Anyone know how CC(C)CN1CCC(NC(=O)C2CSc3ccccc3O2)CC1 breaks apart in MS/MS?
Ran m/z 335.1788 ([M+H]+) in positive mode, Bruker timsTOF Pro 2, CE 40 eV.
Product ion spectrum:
high: 140.144 / 211.181. mid: 84.081 / 138.092 / 151.022 / 335.179. low: 86.097 / 98.097.
Ion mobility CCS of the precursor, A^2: 177.4
